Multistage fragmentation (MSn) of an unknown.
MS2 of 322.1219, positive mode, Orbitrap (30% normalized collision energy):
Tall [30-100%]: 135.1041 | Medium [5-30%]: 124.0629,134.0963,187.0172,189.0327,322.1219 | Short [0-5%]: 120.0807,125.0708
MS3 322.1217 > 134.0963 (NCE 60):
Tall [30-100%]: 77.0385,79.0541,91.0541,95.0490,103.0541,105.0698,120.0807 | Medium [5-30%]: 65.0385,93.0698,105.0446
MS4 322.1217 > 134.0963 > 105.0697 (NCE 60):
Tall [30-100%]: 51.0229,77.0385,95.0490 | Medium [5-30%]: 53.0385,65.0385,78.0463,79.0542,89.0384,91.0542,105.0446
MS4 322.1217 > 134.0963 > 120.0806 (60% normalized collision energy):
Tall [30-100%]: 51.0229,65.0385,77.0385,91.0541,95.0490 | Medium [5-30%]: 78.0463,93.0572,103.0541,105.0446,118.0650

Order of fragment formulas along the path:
C15H20N3O3S+ -(C6H8N2O3S)-> C9H12N+ -(CH3N)-> C8H9+
C15H20N3O3S+ -(C6H8N2O3S)-> C9H12N+ -(CH2)-> C8H10N+
{"adduct": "[M+H]+", "formula": "C15H19N3O3S", "smiles": "Cc1cccc(N(C)S(=O)(=O)c2cnn3c2OCCC3)c1C"}
